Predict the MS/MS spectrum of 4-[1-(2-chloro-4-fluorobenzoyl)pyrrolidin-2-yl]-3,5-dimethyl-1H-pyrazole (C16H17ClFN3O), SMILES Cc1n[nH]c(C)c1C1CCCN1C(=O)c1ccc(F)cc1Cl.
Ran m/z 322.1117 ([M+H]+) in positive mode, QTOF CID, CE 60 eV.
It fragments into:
mz:74.016 ab:2 | mz:93.058 ab:2 | mz:94.066 ab:3 | mz:108.985 ab:13 | mz:109.077 ab:4 | mz:128.991 ab:86 <C6H3ClF+> | mz:133.077 ab:3 | mz:156.986 ab:100 <C7H3ClFO+> | mz:156.998 ab:15
CCS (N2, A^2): 172.4
